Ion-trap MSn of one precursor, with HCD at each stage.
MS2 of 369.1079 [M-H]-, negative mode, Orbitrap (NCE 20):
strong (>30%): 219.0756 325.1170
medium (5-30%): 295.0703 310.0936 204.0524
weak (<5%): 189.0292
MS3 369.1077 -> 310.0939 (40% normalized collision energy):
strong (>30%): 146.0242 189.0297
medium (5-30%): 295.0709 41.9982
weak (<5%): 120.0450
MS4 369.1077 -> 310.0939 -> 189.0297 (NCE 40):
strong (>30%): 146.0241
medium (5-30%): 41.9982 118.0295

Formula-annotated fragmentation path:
C19H17N2O6- -(C2H3O2)-> C17H14N2O4-
formula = C19H18N2O6
class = Carboxylic acids and derivatives
smiles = COc1ccc(OC)c2[nH]c(C(=O)NC(C(=O)O)c3ccc(O)cc3)cc12
name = (2R)-(((4,7-dimethoxy-1H-indol-2-yl)carbonyl)amino)(4-hydroxyphenyl)ethanoic acid
